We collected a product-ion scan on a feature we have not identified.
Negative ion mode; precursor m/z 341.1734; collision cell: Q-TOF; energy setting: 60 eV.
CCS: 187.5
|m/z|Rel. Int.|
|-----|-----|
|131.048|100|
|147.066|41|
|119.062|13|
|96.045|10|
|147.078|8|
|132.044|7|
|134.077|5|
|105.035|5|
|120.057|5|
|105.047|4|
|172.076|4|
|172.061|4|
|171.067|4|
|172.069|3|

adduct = [M-H]-
formula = C17H22N6O2
smiles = C1CC(=O)NC(C(=O)N2CCC(Nc3ccc4nc(C)cn4n3)C2)C1
